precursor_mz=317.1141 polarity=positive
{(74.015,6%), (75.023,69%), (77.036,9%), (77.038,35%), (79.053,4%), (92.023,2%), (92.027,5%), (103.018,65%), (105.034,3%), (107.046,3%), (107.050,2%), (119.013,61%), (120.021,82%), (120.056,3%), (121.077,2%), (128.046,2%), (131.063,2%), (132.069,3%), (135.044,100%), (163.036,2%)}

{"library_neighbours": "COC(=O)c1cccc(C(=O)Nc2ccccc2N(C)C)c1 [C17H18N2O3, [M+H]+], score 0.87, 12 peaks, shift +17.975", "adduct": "[M+H]+", "formula": "C16H16N2O5", "fragments": "135.044 C8H7O2+, 120.021 C7H4O2+, 119.013 C7H3O2+, 103.018 C7H3O+, 75.023 C6H3+", "diagnostic_ions": "105.034 = benzoyl; 77.038 = phenyl", "rdbe": "10", "smiles": "COC(=O)c1cccc(C(=O)N(C2CC2)C2CC(=O)NC2=O)c1", "name": "methyl 3-[cyclopropyl(2,5-dioxopyrrolidin-3-yl)carbamoyl]benzoate", "instrument": "Bruker timsTOF Pro 2", "collision_energy": "60 eV", "ccs": "172.1"}
